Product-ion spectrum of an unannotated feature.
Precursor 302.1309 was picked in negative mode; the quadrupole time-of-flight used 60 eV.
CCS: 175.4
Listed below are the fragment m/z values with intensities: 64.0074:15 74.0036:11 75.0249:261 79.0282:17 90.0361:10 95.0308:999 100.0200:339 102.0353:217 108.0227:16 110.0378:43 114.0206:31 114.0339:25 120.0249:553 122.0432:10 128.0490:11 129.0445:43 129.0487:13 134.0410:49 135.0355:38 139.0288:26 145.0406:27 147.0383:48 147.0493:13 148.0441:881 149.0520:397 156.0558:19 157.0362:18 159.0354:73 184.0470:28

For [M-H]- the neutral molecule weighs 302.1309 + 1.0073 = 303.1382.
28 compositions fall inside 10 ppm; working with C16H18FN3O2 (-0.4 ppm; RDBE 9).
Given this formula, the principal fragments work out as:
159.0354 C9H4FN2-, loss of C7H13NO2
95.0308 C6H4F-, loss of C10H13N3O2
Candidate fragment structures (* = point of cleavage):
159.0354 *c1cnn(-c2ccccc2F)c1
95.0308 *c1ccccc1F
What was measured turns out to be CC(O)(C(=O)Nc1cnn(-c2ccccc2F)c1)C1CCC1, i.e. C16H18FN3O2.
